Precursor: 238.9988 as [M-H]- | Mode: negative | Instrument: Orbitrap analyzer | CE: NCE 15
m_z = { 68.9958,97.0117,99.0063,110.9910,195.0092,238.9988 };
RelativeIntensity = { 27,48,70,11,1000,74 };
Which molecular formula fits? C8H7F3O3S
Any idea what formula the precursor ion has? C8H6F3O3S-
What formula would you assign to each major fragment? 195.0092 C7H6F3OS-; 99.0063 C2H2F3O-; 97.0117 C5H5S-
Deduced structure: O=C(O)c1ccc(COCC(F)(F)F)s1
What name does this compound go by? 5-[(2,2,2-trifluoroethoxy)methyl]thiophene-2-carboxylic acid
